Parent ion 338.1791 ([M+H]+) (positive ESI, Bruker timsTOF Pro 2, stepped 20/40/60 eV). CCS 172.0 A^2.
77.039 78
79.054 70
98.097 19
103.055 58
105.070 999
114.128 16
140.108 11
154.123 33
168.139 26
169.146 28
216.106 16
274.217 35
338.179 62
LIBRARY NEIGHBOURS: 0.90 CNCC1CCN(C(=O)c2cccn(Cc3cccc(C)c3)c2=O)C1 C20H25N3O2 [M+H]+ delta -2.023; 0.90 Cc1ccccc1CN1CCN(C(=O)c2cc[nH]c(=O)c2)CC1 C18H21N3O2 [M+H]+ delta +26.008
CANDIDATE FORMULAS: C8H23ClF3N9 (+0.4 ppm), C18H27NO3S (+2.0 ppm), C15H26ClF2N3O (-4.2 ppm), C19H20FN5 (+4.6 ppm), C14H27NO8 (-5.5 ppm); 31 CHNOPSFCl formulas within 10 ppm
FORMULA: C18H27NO3S
PRECURSOR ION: C18H28NO3S+
FRAGMENTS: 154.123 C9H16NO+; 105.070 C8H9+; 103.055 C8H7+; 79.054 C6H7+; 77.039 C6H5+
DIAGNOSTIC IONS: 77.039 = phenyl
SMILES: Cc1ccccc1CS(=O)(=O)C(C)C(=O)N1CC(C)CC(C)C1
